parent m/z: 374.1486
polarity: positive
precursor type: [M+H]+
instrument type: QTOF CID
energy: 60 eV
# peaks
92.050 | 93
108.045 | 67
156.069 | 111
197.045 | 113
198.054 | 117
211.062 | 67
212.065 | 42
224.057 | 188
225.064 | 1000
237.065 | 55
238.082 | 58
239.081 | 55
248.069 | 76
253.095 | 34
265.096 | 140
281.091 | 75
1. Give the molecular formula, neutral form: C20H18F3N3O
2. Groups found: aniline nitrogen, benzene ring, pyridine, pyrrolidine, trifluoromethyl
3. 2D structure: FC(F)(F)c1ccc2c(N3CCC(OCc4ccncc4)C3)ccnc2c1
4. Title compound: 4-{3-[(pyridin-4-yl)methoxy]pyrrolidin-1-yl}-7-(trifluoromethyl)quinoline
